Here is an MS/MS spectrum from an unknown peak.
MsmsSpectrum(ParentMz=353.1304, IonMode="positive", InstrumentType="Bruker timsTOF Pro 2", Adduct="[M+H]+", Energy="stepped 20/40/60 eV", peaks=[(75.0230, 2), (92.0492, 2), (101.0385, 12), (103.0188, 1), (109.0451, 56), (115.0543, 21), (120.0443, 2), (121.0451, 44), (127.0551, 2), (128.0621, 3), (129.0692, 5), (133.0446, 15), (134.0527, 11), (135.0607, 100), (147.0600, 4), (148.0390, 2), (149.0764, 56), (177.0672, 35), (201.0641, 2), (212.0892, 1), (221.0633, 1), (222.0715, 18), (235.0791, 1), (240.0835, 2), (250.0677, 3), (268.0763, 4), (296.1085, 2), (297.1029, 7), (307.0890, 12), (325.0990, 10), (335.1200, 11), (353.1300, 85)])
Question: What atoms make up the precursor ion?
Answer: C20H18FN2O3+
Question: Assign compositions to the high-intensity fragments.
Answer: 149.0764 C10H10F+; 135.0607 C9H8F+; 109.0451 C7H6F+
Question: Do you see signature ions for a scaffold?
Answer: 109.0451 = fluorobenzyl
Question: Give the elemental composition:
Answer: C20H17FN2O3
Question: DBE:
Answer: 13
Question: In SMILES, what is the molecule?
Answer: CN1C(=O)c2ccc(NC(=O)C3(c4cccc(F)c4)CCC3)cc2C1=O
Question: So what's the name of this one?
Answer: 1-(3-fluorophenyl)-N-(2-methyl-1,3-dioxo-2,3-dihydro-1H-isoindol-5-yl)cyclobutane-1-carboxamide
